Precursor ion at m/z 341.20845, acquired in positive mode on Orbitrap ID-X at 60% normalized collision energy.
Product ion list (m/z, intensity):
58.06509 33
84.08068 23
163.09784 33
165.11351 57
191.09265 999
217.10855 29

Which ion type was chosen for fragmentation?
[M+H]+
Monoisotopic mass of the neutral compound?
340.2012
Parent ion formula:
C18H25N6O+
Peak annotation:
191.09265 C9H11N4O+; 165.11351 C8H13N4+; 163.09784 C8H11N4+; 58.06509 C3H8N+
What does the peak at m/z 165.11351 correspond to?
C8H13N4+
The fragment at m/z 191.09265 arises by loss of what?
C9H14N2
Which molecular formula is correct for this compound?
C18H24N6O
From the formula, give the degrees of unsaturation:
10
Does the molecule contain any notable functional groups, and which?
tertiary amine; urea; benzene ring; piperazine; pyrimidine
Q: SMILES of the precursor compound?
Cc1nc(N2CCN(C)CC2)nc(C)c1NC(=O)Nc1ccccc1
